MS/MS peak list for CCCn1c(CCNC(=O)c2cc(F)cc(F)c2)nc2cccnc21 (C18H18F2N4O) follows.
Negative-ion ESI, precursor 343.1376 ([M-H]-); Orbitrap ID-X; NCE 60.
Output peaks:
41.9980 (99)
113.0202 (4)
131.0482 (9)
132.0559 (100)
156.0260 (6)
174.1028 (12)
